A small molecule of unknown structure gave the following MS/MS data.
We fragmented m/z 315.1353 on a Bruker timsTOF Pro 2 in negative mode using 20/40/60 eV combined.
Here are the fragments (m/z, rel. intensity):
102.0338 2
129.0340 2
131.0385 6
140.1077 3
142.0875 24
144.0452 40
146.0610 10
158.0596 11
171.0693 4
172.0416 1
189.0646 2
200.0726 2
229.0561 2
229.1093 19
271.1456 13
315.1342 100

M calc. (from [M-H]-): 315.1353 + 1.0073 = 316.1426 Da
Formula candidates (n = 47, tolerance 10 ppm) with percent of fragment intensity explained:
C17H20N2O4 +0.9 ppm, 98%
C11H21N6O3P +4.1 ppm, 98%
C10H17FN8O3 +5.7 ppm, 98%
C8H25N6O3PS -6.5 ppm, 97%
Fragment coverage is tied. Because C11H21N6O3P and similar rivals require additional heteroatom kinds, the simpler C17H20N2O4 is chosen (+0.9 ppm; RDBE 9).
Reading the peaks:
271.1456 C16H19N2O2-, loss of carbon dioxide (CO2)
229.1093 C14H15NO2-, loss of C3H4NO2
171.0693 C11H9NO-, loss of C6H10NO3
158.0596 C10H8NO-, loss of C7H11NO3
146.0610 C9H8NO-, loss of C8H11NO3
144.0452 C9H6NO-, loss of C8H13NO3
142.0875 C7H12NO2-, loss of C10H7NO2
140.1077 C8H14NO-, loss of C9H5NO3
131.0385 C8H5NO-, loss of C9H14NO3
Putative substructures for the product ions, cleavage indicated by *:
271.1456 *CC1CCN(C(=O)CN2Cc3ccccc3C2=O)CC1
146.0610 *CN1Cc2ccccc2C1=O
144.0452 *CN1Cc2ccccc2C1=O
142.0875 *N1CCC(CC(=O)O)CC1
The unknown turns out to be 2-{1-[2-(1-oxo-2,3-dihydro-1H-isoindol-2-yl)acetyl]piperidin-4-yl}acetic acid; its formula is C17H20N2O4 and its SMILES is C(=O)(CN1Cc2ccccc2C1=O)N1CCC(CC(=O)O)CC1.
